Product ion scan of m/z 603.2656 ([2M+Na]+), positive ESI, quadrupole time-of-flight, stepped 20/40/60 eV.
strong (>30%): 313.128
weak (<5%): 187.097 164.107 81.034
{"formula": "C14H18N4O3", "name": "methyl 1-{1-[(furan-2-yl)methyl]piperidin-4-yl}-1H-1,2,3-triazole-4-carboxylate", "smiles": "COC(=O)c1cn(C2CCN(Cc3ccco3)CC2)nn1"}
